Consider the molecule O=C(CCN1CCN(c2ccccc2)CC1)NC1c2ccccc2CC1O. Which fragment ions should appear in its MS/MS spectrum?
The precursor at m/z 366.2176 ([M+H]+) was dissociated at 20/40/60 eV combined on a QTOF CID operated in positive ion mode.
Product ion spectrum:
strong (>30%): 132.0816 [C9H10N+] 175.1239 [C11H15N2+] 366.2179 [C22H28N3O2+]
medium (5-30%): 104.0503 [C7H6N+] 160.1002 [C10H12N2+]
weak (<5%): 70.0664 [C4H8N+]
Ion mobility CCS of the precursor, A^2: 199.6
